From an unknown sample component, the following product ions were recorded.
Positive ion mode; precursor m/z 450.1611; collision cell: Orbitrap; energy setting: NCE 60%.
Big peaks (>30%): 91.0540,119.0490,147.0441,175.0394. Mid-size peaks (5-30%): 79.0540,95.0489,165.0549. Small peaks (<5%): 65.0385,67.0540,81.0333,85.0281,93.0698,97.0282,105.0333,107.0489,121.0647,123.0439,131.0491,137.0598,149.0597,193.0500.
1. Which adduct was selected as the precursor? [M+NH4]+
2. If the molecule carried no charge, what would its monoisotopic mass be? 432.1268
3. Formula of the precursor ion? C18H28NO12+
4. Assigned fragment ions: 175.0394 C10H7O3+; 165.0549 C9H9O3+; 147.0441 C9H7O2+; 119.0490 C8H7O+; 91.0540 C7H7+
5. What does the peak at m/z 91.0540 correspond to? C7H7+
6. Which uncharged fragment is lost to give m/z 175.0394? C8H21NO9
7. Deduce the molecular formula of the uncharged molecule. C18H24O12
8. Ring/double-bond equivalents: 7
9. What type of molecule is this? Prenol lipids / Terpene glycosides
10. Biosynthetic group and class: Terpenoids / Monoterpenoids / Iridoids monoterpenoids
11. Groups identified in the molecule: carboxylic acid; ester; alcohol; glycoside
12. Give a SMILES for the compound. C1(COC(C)=O)=CC(O)C2C(C(=O)O)=COC(OC3OC(CO)C(O)C(O)C3O)C12
13. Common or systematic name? Asperulosidic acid
14. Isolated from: Morinda citrifolia, Morinda elliptica and 23 more
